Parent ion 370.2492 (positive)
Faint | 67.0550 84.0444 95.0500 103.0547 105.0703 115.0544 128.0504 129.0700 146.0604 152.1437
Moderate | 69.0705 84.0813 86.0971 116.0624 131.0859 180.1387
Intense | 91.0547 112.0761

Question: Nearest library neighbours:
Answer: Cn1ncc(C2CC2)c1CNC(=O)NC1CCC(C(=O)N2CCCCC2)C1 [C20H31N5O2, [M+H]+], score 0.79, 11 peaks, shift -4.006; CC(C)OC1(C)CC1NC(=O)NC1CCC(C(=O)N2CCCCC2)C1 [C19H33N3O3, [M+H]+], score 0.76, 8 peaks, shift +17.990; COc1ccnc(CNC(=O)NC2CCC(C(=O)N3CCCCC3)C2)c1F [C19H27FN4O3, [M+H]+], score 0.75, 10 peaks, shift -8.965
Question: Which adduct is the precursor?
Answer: [M+H]+
Question: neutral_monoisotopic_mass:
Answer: 369.2416
Question: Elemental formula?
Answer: C22H31N3O2
Question: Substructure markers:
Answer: 91.0547 = benzyl/tropylium; 84.0813 = tetrahydropyridinium (piperidine type)
Question: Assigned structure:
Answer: O=C(NC1CCC(C(=O)N2CCCCC2)C1)NC1CCC1c1ccccc1
Question: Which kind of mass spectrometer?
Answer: Bruker timsTOF Pro 2
Question: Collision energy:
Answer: 60 eV
Question: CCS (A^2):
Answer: 194.9
